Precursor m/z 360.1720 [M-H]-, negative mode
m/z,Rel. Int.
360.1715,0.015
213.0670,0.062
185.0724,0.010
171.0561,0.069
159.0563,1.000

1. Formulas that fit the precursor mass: C22H23N3O2 (+0.7 ppm), C12H21F2N9O2 (+1.8 ppm), C12H30ClFN5O2P (-4.7 ppm), C9H28ClN9O2S (+4.9 ppm); 56 CHNOPSFCl formulas within 10 ppm
2. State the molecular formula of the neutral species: C22H23N3O2
3. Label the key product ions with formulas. 213.0670 C12H9N2O2-, 171.0561 C10H7N2O-, 159.0563 C9H7N2O-
4. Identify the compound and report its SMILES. O=c1[nH]c(CCCC(=O)N2CCc3c(C)cccc3C2)nc2ccccc12
5. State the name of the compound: 2-[4-(5-methyl-1,2,3,4-tetrahydroisoquinolin-2-yl)-4-oxobutyl]-3,4-dihydroquinazolin-4-one
6. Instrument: Bruker timsTOF Pro 2
7. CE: 40 eV
8. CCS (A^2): 190.5
